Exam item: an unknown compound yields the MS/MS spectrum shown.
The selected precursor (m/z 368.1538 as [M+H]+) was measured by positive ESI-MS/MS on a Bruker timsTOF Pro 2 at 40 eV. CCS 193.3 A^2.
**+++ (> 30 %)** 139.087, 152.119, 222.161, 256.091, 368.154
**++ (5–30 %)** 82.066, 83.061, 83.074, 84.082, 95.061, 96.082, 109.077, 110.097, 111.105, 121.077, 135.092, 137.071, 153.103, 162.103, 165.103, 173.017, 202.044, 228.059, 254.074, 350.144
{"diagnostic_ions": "84.082 = tetrahydropyridinium (piperidine type)", "formula": "C18H23ClFN3O2", "rdbe": "8", "smiles": "OCCn1nccc1C1CCN(CCOc2ccc(Cl)c(F)c2)CC1"}
